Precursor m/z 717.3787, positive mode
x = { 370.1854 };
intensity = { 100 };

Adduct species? [2M+Na]+. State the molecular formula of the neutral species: C17H25N5O3. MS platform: Bruker timsTOF Pro 2. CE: 20/40/60 eV combined. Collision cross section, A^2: 268.9.
